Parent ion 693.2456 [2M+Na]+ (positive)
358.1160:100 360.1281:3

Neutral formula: C19H17N3O3. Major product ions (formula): 358.1160 C19H17N3NaO3+. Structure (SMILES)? c1(C(=O)Nc2ccccc2C(=O)NCc2ccccc2)cc(C)no1. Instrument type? Bruker timsTOF Pro 2. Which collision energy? 20 eV. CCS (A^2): 252.5.
